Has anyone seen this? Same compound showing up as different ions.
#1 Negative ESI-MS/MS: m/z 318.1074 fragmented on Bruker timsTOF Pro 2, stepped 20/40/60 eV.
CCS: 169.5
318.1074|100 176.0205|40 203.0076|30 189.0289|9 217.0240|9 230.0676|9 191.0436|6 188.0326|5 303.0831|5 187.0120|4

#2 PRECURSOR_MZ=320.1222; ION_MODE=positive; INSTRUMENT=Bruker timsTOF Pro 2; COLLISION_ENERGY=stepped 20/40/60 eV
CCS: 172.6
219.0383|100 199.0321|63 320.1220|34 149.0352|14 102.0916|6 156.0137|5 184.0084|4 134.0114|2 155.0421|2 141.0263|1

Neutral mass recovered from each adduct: 319.1147 from 318.1074 as [M-H]-, 319.1149 from 320.1222 as [M+H]+.
Identify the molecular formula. C13H16F3N3O3. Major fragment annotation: from the [M+H]+ precursor, 219.0383 C8H6F3N2O2+; 184.0084 C7H2F2N2O2+; 102.0916 C5H12NO+. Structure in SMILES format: COc1cc(C(F)(F)F)ncc1NC(=O)N1CCOCC1C.
